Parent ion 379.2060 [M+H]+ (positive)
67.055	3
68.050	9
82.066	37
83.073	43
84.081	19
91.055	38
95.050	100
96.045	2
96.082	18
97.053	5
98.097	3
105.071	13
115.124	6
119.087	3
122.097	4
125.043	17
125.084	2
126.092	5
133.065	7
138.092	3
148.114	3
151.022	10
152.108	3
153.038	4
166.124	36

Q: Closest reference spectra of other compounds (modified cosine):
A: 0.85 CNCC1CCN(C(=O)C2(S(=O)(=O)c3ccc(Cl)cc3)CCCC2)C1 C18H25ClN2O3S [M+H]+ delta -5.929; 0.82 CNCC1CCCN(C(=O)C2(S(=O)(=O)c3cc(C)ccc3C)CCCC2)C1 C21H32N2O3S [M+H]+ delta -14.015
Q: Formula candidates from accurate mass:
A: C20H27F5O (+1.4 ppm), C20H30N2O3S (+2.7 ppm), C18H32F2N2S2 (+3.2 ppm), C11H27N10O3P (-4.8 ppm), C20H27FN2O4 (+8.6 ppm); 58 CHNOPSFCl formulas within 10 ppm
Q: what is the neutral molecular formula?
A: C20H30N2O3S
Q: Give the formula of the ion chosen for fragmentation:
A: C20H31N2O3S+
Q: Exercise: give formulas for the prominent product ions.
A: 166.124 C10H16NO+; 95.050 C6H7O+; 91.055 C7H7+; 83.073 C5H9N+; 82.066 C5H8N+
Q: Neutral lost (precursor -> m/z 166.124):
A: C10H15NO2S
Q: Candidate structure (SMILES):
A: CNCC1CCN(C(=O)C2(S(=O)(=O)c3cc(C)ccc3C)CCCC2)C1
Q: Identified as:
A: ({1-[1-(2,5-dimethylbenzenesulfonyl)cyclopentanecarbonyl]pyrrolidin-3-yl}methyl)(methyl)amine
Q: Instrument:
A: Bruker timsTOF Pro 2
Q: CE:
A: 60 eV
Q: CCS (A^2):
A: 185.1
